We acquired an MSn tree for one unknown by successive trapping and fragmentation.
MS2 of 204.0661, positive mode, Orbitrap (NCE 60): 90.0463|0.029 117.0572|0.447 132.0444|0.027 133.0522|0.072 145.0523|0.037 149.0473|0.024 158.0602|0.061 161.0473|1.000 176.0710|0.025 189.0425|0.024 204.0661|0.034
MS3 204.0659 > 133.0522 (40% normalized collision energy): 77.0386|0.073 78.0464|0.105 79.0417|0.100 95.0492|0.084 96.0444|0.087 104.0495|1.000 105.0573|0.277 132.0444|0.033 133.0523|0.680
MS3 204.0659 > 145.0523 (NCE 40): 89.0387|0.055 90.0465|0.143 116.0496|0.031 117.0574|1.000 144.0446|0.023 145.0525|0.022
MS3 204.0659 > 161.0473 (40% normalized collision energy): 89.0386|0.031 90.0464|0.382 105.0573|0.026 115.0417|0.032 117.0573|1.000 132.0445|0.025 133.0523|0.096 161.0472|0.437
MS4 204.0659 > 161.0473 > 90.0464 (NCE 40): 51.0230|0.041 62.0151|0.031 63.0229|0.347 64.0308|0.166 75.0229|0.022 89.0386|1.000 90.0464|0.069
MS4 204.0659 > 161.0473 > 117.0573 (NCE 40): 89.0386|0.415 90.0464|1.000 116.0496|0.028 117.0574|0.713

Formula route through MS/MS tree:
C11H10NO3+ -(C2H3O2)-> C9H7NO+
C11H10NO3+ -(C2H3O)-> C9H7NO2+ -(CO2)-> C8H7N+
{"adduct": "[M+H]+", "formula": "C11H9NO3", "class": "Quinolines and derivatives / Quinoline carboxylic acids", "smiles": "COc1ccc2nccc(C(=O)O)c2c1", "name": "Quininic acid", "reported_from": "Abutilon theophrasti"}
